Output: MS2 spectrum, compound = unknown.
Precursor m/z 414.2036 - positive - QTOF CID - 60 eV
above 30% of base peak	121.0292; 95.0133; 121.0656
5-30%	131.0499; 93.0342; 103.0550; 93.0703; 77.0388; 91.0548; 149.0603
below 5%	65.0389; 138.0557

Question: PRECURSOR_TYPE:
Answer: [M+H]+
Question: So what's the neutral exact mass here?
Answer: 413.1951
Question: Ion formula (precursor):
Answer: C22H28N3O5+
Question: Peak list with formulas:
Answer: 121.0656 C8H9O+; 121.0292 C7H5O2+; 95.0133 C5H3O2+
Question: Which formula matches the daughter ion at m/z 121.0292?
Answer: C7H5O2+
Question: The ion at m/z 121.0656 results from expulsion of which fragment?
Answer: C14H19N3O4
Question: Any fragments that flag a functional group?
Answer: 77.0388 = phenyl
Question: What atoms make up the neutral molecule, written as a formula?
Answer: C22H27N3O5
Question: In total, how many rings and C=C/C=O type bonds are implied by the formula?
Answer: 11
Question: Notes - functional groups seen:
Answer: amide; benzene ring; piperidine; furan
Question: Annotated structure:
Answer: c1(C(=O)N2CCC(NC(=O)CN(C)C(=O)c3ccco3)CC2)ccccc1OCC
